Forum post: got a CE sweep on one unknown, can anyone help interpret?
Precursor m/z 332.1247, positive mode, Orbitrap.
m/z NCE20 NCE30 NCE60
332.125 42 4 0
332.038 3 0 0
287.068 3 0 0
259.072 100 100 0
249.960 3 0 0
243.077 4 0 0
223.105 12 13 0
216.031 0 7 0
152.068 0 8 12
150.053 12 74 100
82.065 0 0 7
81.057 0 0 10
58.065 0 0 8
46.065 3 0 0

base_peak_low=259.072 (C8H14F3N2O2S+); base_peak_high=150.053 (C6H7F3N+)
1. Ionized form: [M+H]+
2. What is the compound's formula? C11H20F3N3O3S
3. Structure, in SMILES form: CCNC(=O)CN1CC(C(F)(F)F)C(S(=O)(=O)N(C)C)C1
